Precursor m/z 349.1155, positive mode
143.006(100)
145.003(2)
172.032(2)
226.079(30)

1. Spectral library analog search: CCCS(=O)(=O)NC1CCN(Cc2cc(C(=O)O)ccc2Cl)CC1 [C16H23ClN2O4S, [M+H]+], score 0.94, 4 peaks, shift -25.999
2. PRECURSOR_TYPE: [M+H]+
3. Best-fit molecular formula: C15H22ClFN2O2S
4. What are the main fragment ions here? 226.079 C12H14ClFN+, 143.006 C7H5ClF+
5. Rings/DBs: 5
6. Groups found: tertiary amine, sulfonamide, benzene ring, piperidine, aryl fluoride, aryl chloride
7. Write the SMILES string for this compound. CCN(C1CCN(Cc2cc(F)ccc2Cl)CC1)S(C)(=O)=O
8. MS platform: Bruker timsTOF Pro 2
9. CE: 40 eV
10. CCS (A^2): 174.3
